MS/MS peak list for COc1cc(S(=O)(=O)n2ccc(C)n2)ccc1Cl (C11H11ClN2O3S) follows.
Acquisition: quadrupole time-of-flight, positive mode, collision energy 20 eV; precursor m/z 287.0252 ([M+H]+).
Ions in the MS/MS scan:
204.973 100
141.011 28
157.006 21
169.017 8
287.025 3
